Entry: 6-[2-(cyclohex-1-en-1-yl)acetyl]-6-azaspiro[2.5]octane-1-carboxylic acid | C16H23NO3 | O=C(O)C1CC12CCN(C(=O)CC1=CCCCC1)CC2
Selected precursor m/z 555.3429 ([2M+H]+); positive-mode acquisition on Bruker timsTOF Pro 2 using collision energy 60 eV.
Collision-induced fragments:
278.176 999
260.165 404
182.083 225
156.102 526
138.092 613
123.080 186
121.066 243
109.066 165
CCS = 236.4
